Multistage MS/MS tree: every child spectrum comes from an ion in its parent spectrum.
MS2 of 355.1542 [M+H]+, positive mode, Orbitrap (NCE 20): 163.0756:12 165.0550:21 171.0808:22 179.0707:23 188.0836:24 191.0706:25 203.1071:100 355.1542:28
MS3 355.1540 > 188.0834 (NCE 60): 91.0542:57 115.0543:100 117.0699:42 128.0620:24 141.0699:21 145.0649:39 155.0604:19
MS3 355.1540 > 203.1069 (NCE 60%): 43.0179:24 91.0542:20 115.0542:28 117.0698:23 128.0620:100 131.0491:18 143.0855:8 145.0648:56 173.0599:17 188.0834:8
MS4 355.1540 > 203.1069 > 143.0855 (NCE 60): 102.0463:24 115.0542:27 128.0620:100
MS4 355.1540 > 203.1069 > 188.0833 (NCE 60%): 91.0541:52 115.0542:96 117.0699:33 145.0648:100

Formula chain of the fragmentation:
C21H23O5+ -(C9H11O3)-> C12H12O2+
C21H23O5+ -(C8H8O3)-> C13H15O2+ -(C2H4O2)-> C11H11+
C21H23O5+ -(C8H8O3)-> C13H15O2+ -(CH3)-> C12H12O2+
Best-fit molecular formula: C21H22O5
Please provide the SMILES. CC=Cc1cc(OC)c2c(c1)C(C)C(c1cc(OC)c3c(c1)OCO3)O2
